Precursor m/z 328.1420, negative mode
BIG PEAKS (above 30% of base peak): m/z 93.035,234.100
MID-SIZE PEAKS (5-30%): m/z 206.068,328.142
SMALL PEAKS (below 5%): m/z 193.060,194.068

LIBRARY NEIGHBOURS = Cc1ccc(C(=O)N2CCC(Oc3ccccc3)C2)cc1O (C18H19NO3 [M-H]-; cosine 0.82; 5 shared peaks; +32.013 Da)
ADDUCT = [M-H]-
NEUTRAL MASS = 329.1488
CANDIDATE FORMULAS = C13H28FNO3S2 (-0.6 ppm), C16H19N5O3 (+1.5 ppm), C10H20N9O2P (+4.6 ppm); 19 CHNOPSFCl formulas within 5 ppm
FORMULA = C16H19N5O3
SMILES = c1(N)nc2c(c(=O)n(C)c(=O)n2C)n1CCCOc1ccccc1
INSTRUMENT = Orbitrap ID-X
COLLISION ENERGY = NCE 20
